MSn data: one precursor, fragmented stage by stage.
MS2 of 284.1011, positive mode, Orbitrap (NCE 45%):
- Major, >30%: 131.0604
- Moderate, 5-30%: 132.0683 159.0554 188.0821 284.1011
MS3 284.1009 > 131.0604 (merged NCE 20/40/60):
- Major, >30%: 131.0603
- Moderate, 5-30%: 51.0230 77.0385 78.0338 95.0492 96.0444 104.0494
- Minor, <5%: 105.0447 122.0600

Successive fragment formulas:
C13H13F3N3O+ -(C5H6F3NO)-> C8H7N2+
Adduct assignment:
[M+H]+
Proposed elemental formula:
C13H12F3N3O
Connectivity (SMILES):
O=C(Cc1c[nH]c2ncccc12)N1CC(C(F)(F)F)C1
